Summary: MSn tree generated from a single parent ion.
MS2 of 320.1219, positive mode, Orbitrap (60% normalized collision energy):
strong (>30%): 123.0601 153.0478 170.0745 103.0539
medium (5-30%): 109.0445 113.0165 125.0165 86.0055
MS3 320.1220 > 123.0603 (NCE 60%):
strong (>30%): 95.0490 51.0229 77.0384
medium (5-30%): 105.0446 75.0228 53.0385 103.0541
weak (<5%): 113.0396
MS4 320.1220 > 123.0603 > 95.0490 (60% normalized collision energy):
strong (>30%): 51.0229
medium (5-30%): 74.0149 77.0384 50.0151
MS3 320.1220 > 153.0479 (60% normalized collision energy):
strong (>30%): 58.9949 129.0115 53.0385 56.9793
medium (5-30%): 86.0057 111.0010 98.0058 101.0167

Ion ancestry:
C16H19FN3OS+ -(C8H11N3OS)-> C8H8F+
C16H19FN3OS+ -(C9H10FNO)-> C7H9N2S+
- How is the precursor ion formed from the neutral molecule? [M+H]+
- Elemental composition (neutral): C16H18FN3OS
- What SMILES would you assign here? n1ccsc1N1CCC(NC(=O)CCc2ccccc2F)C1
